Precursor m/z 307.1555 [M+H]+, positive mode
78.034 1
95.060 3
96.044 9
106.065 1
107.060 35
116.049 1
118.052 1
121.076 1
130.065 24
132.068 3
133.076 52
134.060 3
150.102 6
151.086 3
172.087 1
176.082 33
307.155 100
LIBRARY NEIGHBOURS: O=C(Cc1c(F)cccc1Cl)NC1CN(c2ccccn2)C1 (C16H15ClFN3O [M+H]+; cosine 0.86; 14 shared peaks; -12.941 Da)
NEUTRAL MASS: 306.1481
CANDIDATE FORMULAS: C18H18N4O (+0.5 ppm), C8H16F2N10O (+1.8 ppm), C15H19FN4O2 (-3.2 ppm), C7H21ClF2N8O (-4.1 ppm), C13H18F4N4 (+4.8 ppm); 14 CHNOPSFCl formulas within 5 ppm
FORMULA: C18H18N4O
RDBE: 12
SMILES: O=C(Cc1c[nH]c2ccccc12)NC1CN(c2ccccn2)C1
NAME: 2-(1H-indol-3-yl)-N-[1-(pyridin-2-yl)azetidin-3-yl]acetamide
INSTRUMENT: Orbitrap ID-X
COLLISION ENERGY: merged NCE 20/30/45/60
